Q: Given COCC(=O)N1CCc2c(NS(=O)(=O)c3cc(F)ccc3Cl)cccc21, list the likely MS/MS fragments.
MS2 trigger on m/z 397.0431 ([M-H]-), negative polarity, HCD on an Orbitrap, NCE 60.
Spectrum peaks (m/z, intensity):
61.9878, 648
128.9907, 813
131.0608, 332
133.0765, 305
144.9854, 178
192.9522, 272
203.0819, 911
205.0975, 999
225.0826, 145
